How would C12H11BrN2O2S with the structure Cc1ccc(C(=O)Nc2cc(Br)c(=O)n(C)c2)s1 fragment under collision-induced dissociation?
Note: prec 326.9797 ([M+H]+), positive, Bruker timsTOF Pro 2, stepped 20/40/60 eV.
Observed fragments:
> 94.053|0.059
> 97.011|0.067
> 121.040|0.080
> 122.048|0.145
> 125.006|0.966
> 150.042|0.104
> 202.982|0.105
> 203.967|0.075
> 228.961|0.492
> 326.980|1.000
